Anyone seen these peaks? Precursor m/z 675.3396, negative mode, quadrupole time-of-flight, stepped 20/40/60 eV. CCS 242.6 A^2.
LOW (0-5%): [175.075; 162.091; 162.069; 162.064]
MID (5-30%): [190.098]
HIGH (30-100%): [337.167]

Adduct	[2M-H]-
Neutral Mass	338.1743
Formula	C19H22N4O2
Fragments	337.167 C19H21N4O2-; 190.098 C10H12N3O-
Smiles	Cc1nc2cc(O)nn2c(C)c1CCC(=O)NC(C)c1ccccc1
